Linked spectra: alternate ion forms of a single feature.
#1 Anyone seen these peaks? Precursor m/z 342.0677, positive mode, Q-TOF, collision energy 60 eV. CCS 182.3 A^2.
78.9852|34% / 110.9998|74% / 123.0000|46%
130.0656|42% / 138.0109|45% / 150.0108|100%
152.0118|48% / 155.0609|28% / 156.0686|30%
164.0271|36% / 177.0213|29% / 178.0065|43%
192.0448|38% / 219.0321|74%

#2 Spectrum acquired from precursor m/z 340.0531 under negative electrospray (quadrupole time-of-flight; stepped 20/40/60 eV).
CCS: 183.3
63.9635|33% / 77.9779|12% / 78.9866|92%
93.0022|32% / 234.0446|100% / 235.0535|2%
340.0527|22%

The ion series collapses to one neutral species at 341.0604 from 342.0677 as [M+H]+, 341.0604 from 340.0531 as [M-H]-.
Molecular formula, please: C14H16ClN3O3S. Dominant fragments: from the [M-H]- precursor, 234.0446 C11H9ClN3O-; 93.0022 C2H5O2S-; 78.9866 CH3O2S-; 77.9779 CH2O2S-; 63.9635 O2S-. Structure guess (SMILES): Cc1nn(-c2ccc(Cl)cc2)cc1C(=O)NCCS(C)(=O)=O.
